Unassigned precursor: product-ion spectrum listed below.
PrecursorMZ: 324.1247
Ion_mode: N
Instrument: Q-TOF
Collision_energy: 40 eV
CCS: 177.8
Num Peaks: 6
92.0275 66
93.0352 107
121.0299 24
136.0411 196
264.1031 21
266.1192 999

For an [M-H]- ion, the uncharged species has mass 324.1247 + 1.0073 = 325.1320 Da.
44 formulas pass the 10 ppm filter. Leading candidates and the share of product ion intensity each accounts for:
C12H19N7O2S -0.4 ppm, 100%
C19H19NO4 +1.7 ppm, 100%
C16H20FNO5 -1.8 ppm, 100%
Result: C19H19NO4 (+1.7 ppm, RDBE 11). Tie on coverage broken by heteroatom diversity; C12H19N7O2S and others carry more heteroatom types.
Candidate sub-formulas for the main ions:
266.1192 C17H16NO2-, loss of C2H2O2
136.0411 C7H6NO2-, loss of C12H12O2
93.0352 C6H5O-, loss of C13H13NO3
92.0275 C6H4O-, loss of C13H14NO3
Explained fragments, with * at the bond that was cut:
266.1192 *Oc1cccc(C(=O)N2Cc3ccccc3CC2C)c1
93.0352 *Oc1cccc(*)c1
92.0275 *Oc1cccc(*)c1
Record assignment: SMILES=CC1Cc2ccccc2CN1C(=O)c1cccc(OCC(=O)O)c1; formula=C19H19NO4
